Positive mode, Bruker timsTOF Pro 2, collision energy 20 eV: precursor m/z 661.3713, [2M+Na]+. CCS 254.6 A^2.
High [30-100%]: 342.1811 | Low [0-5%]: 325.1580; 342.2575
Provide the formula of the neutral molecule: C17H25N3O3
Precursor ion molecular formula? C34H50N6NaO6+
Determine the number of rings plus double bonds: 7
